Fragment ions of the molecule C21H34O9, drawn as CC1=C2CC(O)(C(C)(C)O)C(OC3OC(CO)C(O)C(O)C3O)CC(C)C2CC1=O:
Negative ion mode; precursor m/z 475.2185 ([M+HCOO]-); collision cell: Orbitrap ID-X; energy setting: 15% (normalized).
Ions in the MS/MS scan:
429.211 100 C21H33O9-
179.055 8 C6H11O6-
339.179 8 C18H27O6-
475.216 5
87.008 4 C3H3O3-
411.200 4 C21H31O8-
209.117 4 C12H17O3-
89.024 3 C3H5O3-
